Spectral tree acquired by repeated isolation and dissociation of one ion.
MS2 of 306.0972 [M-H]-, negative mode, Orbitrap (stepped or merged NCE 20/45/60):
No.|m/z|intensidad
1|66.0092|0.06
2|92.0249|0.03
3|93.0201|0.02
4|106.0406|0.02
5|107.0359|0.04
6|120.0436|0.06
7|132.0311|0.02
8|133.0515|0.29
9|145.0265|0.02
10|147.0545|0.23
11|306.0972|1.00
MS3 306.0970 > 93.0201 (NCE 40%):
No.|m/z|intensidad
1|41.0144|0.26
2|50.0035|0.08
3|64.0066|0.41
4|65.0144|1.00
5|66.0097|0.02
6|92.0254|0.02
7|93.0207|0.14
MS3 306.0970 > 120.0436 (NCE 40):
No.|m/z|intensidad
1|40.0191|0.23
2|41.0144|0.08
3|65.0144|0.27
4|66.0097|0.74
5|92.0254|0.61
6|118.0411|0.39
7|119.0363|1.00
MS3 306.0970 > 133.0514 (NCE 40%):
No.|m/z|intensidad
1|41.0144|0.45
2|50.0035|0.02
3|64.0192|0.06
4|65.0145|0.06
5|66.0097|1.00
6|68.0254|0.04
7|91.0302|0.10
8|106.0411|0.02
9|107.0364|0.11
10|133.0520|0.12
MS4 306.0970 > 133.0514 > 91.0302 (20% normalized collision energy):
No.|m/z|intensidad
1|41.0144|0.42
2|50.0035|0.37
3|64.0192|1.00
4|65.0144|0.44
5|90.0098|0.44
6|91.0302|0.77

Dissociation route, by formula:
C14H11F3N5- -(C9H7F3N)-> C5H4N4-
C14H11F3N5- -(C8H6F3N)-> C6H5N4- -(CH2N2)-> C5H3N2-
{"formula": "C14H12F3N5", "smiles": "Cc1cc(NCc2ccc(C(F)(F)F)cc2)n2ncnc2n1"}
